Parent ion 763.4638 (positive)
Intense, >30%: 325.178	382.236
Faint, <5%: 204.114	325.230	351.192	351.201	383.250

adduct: [2M+H]+
formula: C20H27N7O
fragments: 382.236 C20H28N7O+; 325.178 C17H21N6O+
smiles: CN1CCN(c2cc(C(=O)N3CCCC(c4ccnc(N)n4)C3)ccn2)CC1
instrument: Bruker timsTOF Pro 2
collision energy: 60 eV
ccs: 264.9
